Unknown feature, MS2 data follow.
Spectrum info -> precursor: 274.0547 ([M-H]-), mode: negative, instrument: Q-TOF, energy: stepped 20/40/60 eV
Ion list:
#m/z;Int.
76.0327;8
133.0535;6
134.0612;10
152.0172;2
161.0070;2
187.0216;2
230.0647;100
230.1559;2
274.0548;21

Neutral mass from [M-H]-: 274.0547 + 1.0073 = 275.0620 Da.
Filtering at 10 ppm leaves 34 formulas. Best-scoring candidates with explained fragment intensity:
C6H15ClFN5O2S +0.3 ppm, 91%
C8H12F3NO6 +1.1 ppm, 78%
C14H13NO3S +1.3 ppm, 90%
C8H14N5O2PS +5.1 ppm, 15%
Tied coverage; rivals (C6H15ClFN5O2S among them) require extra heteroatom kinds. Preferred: C14H13NO3S, +1.3 ppm, RDBE 9.
Observed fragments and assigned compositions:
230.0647 C13H12NOS-, loss of carbon dioxide (CO2)
134.0612 C8H8NO-, loss of C6H4O2S
133.0535 C8H7NO-, loss of C6H5O2S
76.0327 C6H4-, loss of C8H8NO3S
Each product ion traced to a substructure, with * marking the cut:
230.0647 *c1ccc(C(=O)N(C)Cc2ccsc2)cc1
134.0612 *c1ccc(C(=O)N(*)C)cc1
133.0535 *c1ccc(C(=O)N(*)C)cc1
76.0327 *c1ccc(*)cc1
Result: 4-{methyl[(thiophen-3-yl)methyl]carbamoyl}benzoic acid | C14H13NO3S | CN(Cc1ccsc1)C(=O)c1ccc(C(=O)O)cc1
